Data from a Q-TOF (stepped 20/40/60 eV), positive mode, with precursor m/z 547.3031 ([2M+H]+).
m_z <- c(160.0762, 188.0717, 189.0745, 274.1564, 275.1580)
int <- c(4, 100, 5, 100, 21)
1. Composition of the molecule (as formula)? C15H19N3O2
2. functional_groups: amide, lactam, primary amine, benzene ring, pyrrolidine
3. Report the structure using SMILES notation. C1CCC(=O)N1c1ccc(C(=O)N2CCC(N)C2)cc1
